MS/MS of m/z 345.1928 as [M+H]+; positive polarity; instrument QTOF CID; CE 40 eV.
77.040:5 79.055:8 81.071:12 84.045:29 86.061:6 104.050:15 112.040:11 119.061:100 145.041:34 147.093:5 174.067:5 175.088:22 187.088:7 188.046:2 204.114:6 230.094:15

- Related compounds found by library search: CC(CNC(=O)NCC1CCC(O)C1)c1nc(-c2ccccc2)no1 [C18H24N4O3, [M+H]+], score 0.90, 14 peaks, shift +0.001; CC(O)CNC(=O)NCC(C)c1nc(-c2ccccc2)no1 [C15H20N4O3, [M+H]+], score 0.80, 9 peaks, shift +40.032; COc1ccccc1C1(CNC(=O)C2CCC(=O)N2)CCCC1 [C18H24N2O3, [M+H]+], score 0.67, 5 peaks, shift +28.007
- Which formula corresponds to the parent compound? C18H24N4O3
- Which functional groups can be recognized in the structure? alcohol; urea; benzene ring
- Output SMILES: CC(CNC(=O)NCCC1(O)CCC1)c1nc(-c2ccccc2)no1
